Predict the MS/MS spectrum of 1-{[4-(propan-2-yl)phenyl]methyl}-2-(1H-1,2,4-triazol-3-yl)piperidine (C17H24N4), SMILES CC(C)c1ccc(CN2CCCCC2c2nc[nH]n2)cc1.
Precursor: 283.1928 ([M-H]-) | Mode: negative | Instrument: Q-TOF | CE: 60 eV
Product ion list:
pico m/z 94.042, int. 1.00 = C4H4N3-; pico m/z 93.021, int. 0.22 = C3HN4-; pico m/z 81.033, int. 0.10 = C3H3N3-; pico m/z 121.051, int. 0.06 = C5H5N4-; pico m/z 107.049, int. 0.06 = C5H5N3-; pico m/z 149.083, int. 0.04 = C7H9N4-; pico m/z 120.056, int. 0.03 = C6H6N3-; pico m/z 108.059, int. 0.02 = C5H6N3-; pico m/z 122.073, int. 0.02 = C6H8N3-
